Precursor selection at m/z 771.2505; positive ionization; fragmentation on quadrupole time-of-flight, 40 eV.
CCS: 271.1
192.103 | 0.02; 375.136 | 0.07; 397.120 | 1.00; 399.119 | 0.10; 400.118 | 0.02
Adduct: [2M+Na]+
Composition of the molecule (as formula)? C19H22N2O4S
Assign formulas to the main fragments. 397.120 C19H22N2NaO4S+
Predicted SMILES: CC(NC(=O)COc1ccc2c(c1)CCC2)c1cccc(S(N)(=O)=O)c1
Name: 2-(2,3-dihydro-1H-inden-5-yloxy)-N-[1-(3-sulfamoylphenyl)ethyl]acetamide
